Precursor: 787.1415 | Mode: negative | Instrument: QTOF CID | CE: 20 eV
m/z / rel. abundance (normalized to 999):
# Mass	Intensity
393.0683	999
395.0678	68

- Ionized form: [2M-H]-
- What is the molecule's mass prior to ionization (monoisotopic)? 394.0754
- Write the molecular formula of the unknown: C18H19ClN2O4S
- Can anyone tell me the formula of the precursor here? C36H37Cl2N4O8S2-
